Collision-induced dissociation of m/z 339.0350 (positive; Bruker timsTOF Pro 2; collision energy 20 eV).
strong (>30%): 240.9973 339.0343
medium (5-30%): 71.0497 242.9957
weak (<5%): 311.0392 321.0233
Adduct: [M+H]+
Neutral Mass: 338.0266
Formula: C14H15BrN2O3
Fragments: 321.0233 C14H14BrN2O2+, 311.0392 C13H16BrN2O2+, 240.9973 C9H10BrN2O+, 71.0497 C4H7O+
Smiles: O=C(Nc1cc(Br)ccc1C1=NCCO1)C1CCCO1
